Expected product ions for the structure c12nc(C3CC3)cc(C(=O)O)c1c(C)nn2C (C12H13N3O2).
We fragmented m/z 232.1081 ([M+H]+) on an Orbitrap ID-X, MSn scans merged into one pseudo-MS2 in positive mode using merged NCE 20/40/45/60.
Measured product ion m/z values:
104.049	7
148.087	11	C8H10N3+
160.087	40	C9H10N3+
170.071	9	C10H8N3+
171.079	25	C10H9N3+
172.087	44	C10H10N3+
186.103	44	C11H12N3+
188.118	10	C11H14N3+
204.077	34	C10H10N3O2+
204.113	9	C11H14N3O+
216.077	30	C11H10N3O2+
232.108	100	C12H14N3O2+
